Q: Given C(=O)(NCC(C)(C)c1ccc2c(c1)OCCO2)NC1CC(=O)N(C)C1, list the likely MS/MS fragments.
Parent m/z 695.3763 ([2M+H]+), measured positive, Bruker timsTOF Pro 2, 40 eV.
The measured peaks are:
m/z & intensidade \\
98.0610 & 0.081 \\
115.0875 & 0.291 \\
158.0925 & 0.024 \\
191.1072 & 0.154 \\
208.1327 & 0.021 \\
234.1131 & 0.082 \\
251.1399 & 0.287 \\
348.1932 & 1.000 \\
